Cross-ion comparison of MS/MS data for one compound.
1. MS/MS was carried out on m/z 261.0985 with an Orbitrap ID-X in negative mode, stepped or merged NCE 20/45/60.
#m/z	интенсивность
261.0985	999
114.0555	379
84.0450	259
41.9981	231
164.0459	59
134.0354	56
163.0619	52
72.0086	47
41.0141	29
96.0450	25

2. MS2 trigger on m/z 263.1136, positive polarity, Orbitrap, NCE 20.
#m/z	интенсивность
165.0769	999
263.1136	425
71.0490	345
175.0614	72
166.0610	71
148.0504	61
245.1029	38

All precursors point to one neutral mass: 262.1058 from 261.0985 as [M-H]-; 262.1063 from 263.1136 as [M+H]+.
Formula	C12H14N4O3
Fragments	from the [M-H]- precursor, 164.0459 C7H6N3O2-, 134.0354 C6H4N3O-, 114.0555 C5H8NO2-, 84.0450 C4H6NO-, 41.9981 CNO-
Smiles	O=C(NCc1nc(-c2ccco2)n[nH]1)C1CCCO1
